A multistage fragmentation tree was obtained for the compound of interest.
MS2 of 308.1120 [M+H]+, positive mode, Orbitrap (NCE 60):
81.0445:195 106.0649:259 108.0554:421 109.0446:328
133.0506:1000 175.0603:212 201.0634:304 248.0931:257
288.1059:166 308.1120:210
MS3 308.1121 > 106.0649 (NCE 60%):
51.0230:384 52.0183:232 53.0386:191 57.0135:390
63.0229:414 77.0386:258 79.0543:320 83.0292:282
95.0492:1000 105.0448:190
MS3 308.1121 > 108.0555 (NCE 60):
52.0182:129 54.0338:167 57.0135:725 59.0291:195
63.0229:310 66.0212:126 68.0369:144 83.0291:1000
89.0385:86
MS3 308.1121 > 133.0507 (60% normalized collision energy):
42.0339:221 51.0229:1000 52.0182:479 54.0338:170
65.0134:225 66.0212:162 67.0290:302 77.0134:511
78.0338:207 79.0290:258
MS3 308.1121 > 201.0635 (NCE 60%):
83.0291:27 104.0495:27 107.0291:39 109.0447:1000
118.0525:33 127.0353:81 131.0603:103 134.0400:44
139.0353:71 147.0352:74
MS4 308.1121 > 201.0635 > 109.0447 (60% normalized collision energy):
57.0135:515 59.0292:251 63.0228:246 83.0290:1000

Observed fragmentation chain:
C14H13F3N5+ -(C7H5F3N4)-> C7H8N+
C14H13F3N5+ -(C8H8F3N)-> C6H5N4+
What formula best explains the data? C14H12F3N5
Best-matching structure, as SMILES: Cn1ncc2c(Nc3cccc(CC(F)(F)F)c3)ncnc21
